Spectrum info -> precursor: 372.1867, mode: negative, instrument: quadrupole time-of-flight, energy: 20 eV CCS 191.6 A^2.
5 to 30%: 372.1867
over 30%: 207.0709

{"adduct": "[M-H]-", "neutral_mass": "373.1936", "formula": "C19H27N5OS", "smiles": "CSc1nc2nc(C)c(CC(=O)NC(C)C3CC4CCC3C4)c(C)n2n1"}
